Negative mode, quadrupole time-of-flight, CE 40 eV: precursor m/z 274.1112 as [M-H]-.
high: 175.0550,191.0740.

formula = C13H14FN5O
precursor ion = C13H13FN5O-
rdbe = 9
name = 1-{[3-(4-fluorophenyl)-1H-1,2,4-triazol-5-yl]methyl}-3-(prop-2-en-1-yl)urea
smiles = C=CCNC(=O)NCc1nc(-c2ccc(F)cc2)n[nH]1
